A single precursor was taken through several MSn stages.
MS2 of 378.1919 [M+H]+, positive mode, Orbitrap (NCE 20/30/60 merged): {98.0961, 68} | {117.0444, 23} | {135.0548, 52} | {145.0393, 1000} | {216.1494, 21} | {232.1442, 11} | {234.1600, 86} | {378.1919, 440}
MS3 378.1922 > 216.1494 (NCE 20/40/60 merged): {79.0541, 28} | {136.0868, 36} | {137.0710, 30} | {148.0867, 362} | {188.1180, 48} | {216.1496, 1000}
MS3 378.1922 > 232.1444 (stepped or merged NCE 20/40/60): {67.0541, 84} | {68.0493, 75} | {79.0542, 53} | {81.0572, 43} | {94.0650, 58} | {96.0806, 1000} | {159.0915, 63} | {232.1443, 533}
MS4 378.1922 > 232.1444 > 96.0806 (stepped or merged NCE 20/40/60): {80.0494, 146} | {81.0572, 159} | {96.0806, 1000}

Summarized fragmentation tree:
C21H24N5O2+ -(C8H6N2O2)-> C13H18N3+
C21H24N5O2+ -(C8H6N2O)-> C13H18N3O+ -(C7H8N2O)-> C6H10N+
Candidate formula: C21H23N5O2. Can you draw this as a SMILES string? O=C(c1ccc2nc[nH]c2c1)N1CCC(Cn2nc3c(cc2=O)CCC3)CC1.
